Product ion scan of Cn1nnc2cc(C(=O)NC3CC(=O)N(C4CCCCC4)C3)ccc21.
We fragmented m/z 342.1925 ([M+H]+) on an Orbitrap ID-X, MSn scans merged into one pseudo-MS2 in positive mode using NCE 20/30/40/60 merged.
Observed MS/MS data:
+++ (over 30%)	55.0542 [C4H7+] 84.0442 [C4H6NO+] 166.1227 [C10H16NO+]
++ (5 to 30%)	56.0494 [C3H6N+] 63.0229 [C5H3+] 83.0854 [C6H11+] 104.0494 [C7H6N+] 132.0443 160.0506 [C8H6N3O+] 177.0771 [C8H9N4O+] 342.1920 [C18H24N5O2+]
+ (up to 5%)	41.0386 [C3H5+] 65.0385 [C5H5+] 95.0491 [C6H7O+] 106.0649 [C7H8N+] 117.0209 260.1142 [C12H14N5O2+]
